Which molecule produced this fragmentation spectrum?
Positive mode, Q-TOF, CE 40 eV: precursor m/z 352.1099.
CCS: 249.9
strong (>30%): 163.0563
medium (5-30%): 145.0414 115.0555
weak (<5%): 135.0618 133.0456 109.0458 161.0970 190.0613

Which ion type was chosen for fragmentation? [M+H]+. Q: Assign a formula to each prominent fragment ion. 163.0563 C10H8FO+. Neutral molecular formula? C19H14FN3O3. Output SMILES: Cc1c(CNC(=O)c2nc3ccccc3c(=O)[nH]2)oc2ccc(F)cc12.
